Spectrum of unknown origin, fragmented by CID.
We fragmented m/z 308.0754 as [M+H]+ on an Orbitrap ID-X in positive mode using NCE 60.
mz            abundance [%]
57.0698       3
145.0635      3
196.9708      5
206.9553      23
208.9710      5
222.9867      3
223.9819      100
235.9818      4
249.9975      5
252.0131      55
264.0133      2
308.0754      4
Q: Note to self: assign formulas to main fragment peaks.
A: 252.0131 C10H11BrN3+, 223.9819 C8H7BrN3+, 206.9553 C8H4BrN2+
Q: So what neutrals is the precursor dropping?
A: C4H8 (butene) to 252.0131
Q: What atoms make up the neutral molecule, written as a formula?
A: C14H18BrN3
Q: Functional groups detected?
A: aniline nitrogen, benzene ring, pyrimidine, aryl bromide
Q: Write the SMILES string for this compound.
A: CCCCN(CC)c1ncnc2ccc(Br)cc12
